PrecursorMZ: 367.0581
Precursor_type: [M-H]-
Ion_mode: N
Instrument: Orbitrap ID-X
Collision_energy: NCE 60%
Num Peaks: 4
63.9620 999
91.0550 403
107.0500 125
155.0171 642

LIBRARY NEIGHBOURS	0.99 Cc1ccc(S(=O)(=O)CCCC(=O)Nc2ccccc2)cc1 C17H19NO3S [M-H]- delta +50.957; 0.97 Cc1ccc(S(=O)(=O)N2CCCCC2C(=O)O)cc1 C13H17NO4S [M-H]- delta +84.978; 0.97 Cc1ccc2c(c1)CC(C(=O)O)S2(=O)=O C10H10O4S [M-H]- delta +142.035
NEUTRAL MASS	368.0653
CANDIDATE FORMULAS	C19H16N2O2S2 (+0.2 ppm), C11H12N8O5S (+0.7 ppm), C10H16F4N2O6S (-3.1 ppm), C14H17ClF3N2O2P (-3.9 ppm); 88 CHNOPSFCl formulas within 5 ppm
FORMULA	C19H16N2O2S2
SMILES	Cc1ccc(S(=O)(=O)Nc2cc(-c3ccc(C#N)s3)ccc2C)cc1
NAME	N-(5-(5-Cyanothiophen-2-yl)-2-methylphenyl)-4-methylbenzenesulfonamide
